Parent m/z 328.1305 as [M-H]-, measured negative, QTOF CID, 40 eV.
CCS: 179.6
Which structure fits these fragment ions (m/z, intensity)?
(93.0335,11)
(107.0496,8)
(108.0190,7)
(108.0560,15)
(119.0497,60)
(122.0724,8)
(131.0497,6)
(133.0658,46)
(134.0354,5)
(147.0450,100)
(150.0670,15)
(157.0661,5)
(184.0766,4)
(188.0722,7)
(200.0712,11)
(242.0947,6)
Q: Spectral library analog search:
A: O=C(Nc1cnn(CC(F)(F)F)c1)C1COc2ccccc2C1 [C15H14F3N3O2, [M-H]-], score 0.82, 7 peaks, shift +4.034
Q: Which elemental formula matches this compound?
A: C17H19N3O4
Q: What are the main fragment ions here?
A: 150.0670 C7H8N3O-, 147.0450 C9H7O2-, 133.0658 C9H9O-, 122.0724 C6H8N3-, 119.0497 C8H7O-, 108.0560 C5H6N3-, 107.0496 C7H7O-, 93.0335 C6H5O-
Q: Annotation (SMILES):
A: CC(C)(C(=O)O)n1cc(NC(=O)C2COc3ccccc3C2)cn1
